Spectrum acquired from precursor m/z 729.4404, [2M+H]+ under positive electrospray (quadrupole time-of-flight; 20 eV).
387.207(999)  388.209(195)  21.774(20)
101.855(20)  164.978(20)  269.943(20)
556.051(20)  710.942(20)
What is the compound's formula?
C20H29FN2O3
